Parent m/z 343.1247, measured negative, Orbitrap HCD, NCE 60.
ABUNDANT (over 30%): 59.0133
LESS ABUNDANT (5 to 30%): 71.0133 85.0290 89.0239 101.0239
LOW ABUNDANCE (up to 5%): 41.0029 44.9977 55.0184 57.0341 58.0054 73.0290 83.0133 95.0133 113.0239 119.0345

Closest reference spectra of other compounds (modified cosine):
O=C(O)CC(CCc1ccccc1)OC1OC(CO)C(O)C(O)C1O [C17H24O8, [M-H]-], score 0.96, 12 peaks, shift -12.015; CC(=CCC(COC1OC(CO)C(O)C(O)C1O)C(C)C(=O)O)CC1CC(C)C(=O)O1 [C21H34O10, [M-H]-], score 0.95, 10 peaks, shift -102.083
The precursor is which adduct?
[M-H]-
Which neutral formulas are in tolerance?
C12H24O11 (+0.3 ppm), C25H16N2 (+1.8 ppm), C9H22ClFN8OS (+2.9 ppm); 35 CHNOPSFCl formulas within 5 ppm
MolecularFormula:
C12H24O11
Ion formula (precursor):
C12H23O11-
Class-specific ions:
113.0239 = hexuronic-acid or hexose ring fragment; 59.0133 = acetate or sugar cross-ring ion
From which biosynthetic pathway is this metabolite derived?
Carbohydrates; Saccharides
Substructures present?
alcohol; glycoside
Inferred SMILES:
OCC(O)C(O)C(OC1OC(CO)C(O)C(O)C1O)C(O)CO
